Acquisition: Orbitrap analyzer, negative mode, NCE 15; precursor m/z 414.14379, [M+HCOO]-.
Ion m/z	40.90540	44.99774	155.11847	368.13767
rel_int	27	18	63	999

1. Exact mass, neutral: 369.1455
2. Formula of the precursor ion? C18H25ClN3O6-
3. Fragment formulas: 368.13767 C17H23ClN3O4-; 155.11847 C8H15N2O-
4. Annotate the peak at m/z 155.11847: C8H15N2O-
5. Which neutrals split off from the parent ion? CH2O2 (formic acid from the adduct) to 368.13767
6. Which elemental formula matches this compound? C17H24ClN3O4
7. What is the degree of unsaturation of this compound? 7
8. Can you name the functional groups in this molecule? amide, methoxy, urea, benzene ring, piperidine, aryl chloride
9. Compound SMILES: COc1cc(NC(=O)N2CCCC(CNC(C)=O)C2)c(OC)cc1Cl
